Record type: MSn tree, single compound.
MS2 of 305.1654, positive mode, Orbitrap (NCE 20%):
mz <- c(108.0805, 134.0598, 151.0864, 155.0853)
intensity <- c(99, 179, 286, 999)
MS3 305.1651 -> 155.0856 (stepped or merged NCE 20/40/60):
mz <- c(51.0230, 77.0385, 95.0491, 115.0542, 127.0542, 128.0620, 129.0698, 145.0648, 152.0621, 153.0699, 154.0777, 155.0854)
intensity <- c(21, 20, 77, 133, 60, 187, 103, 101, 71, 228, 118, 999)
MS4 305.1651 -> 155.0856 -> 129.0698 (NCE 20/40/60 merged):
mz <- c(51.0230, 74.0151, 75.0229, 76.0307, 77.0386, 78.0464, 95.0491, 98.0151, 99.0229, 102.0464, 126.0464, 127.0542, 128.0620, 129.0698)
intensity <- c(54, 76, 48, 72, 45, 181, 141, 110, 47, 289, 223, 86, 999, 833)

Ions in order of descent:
C20H21N2O+ -(C8H10N2O)-> C12H11+ -(C2H2)-> C10H9+
Precursor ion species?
[M+H]+
Give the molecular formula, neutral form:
C20H20N2O
Give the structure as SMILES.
Cc1ccc(N)cc1C(=O)NC(C)c1cccc2ccccc12
